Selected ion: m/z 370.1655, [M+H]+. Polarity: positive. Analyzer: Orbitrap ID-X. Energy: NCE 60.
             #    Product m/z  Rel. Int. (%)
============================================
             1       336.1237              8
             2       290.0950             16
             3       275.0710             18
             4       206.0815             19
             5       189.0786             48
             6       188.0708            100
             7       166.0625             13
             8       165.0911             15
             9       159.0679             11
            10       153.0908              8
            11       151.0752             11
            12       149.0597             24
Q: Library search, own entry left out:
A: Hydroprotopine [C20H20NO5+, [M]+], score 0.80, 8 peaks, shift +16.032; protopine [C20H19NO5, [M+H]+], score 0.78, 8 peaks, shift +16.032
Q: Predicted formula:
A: C21H23NO5
Q: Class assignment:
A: Protopine alkaloids
Q: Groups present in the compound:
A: ketone; methoxy; tertiary amine; benzene ring
Q: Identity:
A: Allocryptopine
Q: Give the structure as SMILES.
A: COc1ccc2c(c1OC)CN(C)CCc1cc3c(cc1C(=O)C2)OCO3
